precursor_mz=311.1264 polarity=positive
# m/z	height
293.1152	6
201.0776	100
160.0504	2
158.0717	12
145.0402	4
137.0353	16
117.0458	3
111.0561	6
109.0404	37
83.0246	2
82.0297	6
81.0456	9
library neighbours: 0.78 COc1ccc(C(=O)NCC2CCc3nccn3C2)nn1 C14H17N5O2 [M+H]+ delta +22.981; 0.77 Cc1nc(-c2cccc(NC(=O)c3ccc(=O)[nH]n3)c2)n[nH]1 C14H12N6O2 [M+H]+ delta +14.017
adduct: [M+H]+
formula: C15H14N6O2
smiles: COc1ccc(C(=O)Nc2cccc(-c3n[nH]c(C)n3)c2)nn1
instrument: Bruker timsTOF Pro 2
collision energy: 40 eV
ccs: 181.9
